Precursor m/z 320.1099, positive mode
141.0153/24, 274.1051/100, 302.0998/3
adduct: [M+H]+
candidate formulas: C9H17ClF3N5O2 (+1.1 ppm), C17H15F2NO3 (+2.0 ppm), C10H22ClNO8 (-2.4 ppm); 56 CHNOPSFCl formulas within 10 ppm
formula: C17H15F2NO3
fragments: 302.0998 C17H14F2NO2+, 274.1051 C16H14F2NO+, 141.0153 C7H3F2O+
neutral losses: H2O (water) to 302.0998, CH2O2 (formic acid (or H2O + CO)) to 274.1051
rdbe: 10
name: 3-[(3,5-difluorophenyl)formamido]-2-methyl-2-phenylpropanoic acid
smiles: CC(CNC(=O)c1cc(F)cc(F)c1)(C(=O)O)c1ccccc1
instrument: Bruker timsTOF Pro 2
collision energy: 20 eV
ccs: 243.4
